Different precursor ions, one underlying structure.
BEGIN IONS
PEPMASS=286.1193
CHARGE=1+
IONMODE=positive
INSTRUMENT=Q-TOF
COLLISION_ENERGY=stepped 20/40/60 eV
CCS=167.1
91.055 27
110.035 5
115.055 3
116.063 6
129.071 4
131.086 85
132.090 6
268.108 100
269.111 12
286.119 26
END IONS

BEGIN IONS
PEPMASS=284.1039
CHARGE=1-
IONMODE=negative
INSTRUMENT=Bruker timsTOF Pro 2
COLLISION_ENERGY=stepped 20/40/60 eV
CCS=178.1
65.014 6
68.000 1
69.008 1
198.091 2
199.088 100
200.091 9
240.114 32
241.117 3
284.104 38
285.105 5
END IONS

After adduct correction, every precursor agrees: 285.1120 from 286.1193 as [M+H]+; 285.1112 from 284.1039 as [M-H]-.
formula: C15H15N3O3
fragments: from the [M-H]- precursor, 240.114 C14H14N3O-; 65.014 C3HN2-
smiles: CC1(C(=O)Nc2cc(C(=O)O)[nH]n2)CCc2ccccc21
